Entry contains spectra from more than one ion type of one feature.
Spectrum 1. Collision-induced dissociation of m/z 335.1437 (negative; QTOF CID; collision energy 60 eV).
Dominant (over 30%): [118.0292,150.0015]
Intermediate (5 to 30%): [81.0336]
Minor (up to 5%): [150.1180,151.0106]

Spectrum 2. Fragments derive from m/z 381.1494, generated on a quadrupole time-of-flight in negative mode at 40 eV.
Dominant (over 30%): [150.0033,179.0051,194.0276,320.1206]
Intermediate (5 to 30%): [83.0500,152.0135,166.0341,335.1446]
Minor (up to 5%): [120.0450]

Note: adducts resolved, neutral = 336.1510 from 335.1437 as [M-H]-; 336.1512 from 381.1494 as [M+HCOO]-.
1. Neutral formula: C17H24N2O3S
2. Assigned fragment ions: from the [M-H]- precursor, 151.0106 C7H5NOS-, 150.0015 C7H4NOS-, 81.0336 C5H5O-
3. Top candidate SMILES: CS(=O)c1ccc(CNC(=O)N2CCOC3(CCCC3)C2)cc1
